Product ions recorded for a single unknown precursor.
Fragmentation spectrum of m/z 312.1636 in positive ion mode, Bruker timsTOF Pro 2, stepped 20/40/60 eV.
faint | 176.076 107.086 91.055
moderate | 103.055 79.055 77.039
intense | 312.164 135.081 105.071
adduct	[M+H]+
neutral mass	311.1555
precursor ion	C16H26NO3S+
fragments	135.081 C9H11O+; 105.071 C8H9+; 103.055 C8H7+; 79.055 C6H7+; 77.039 C6H5+
diagnostic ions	77.039 = phenyl
formula	C16H25NO3S
rdbe	5
groups	methoxy, tertiary amine, benzene ring
smiles	COc1cccc(CN2CCC(C)(C)S(=O)(=O)CC2)c1C
